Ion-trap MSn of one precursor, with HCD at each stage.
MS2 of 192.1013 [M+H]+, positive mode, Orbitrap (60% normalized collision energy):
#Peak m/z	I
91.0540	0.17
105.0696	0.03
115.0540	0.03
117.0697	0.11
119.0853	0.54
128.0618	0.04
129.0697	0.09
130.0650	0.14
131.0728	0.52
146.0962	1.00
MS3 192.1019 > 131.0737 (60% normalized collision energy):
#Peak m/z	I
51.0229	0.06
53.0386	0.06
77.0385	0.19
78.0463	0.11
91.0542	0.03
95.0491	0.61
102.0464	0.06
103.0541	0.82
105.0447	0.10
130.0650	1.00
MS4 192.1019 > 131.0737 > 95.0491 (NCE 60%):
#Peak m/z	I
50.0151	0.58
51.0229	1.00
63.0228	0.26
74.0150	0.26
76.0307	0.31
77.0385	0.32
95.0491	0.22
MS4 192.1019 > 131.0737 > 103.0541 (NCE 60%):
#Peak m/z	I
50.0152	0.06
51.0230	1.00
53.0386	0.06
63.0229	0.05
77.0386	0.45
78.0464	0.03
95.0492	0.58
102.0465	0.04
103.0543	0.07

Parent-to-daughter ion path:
C11H14NO2+ -(C2H5O2)-> C9H9N+ -(CH2N)-> C8H7+
{"formula": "C11H13NO2", "smiles": "Cc1cccc2c1CCNC2C(=O)O"}
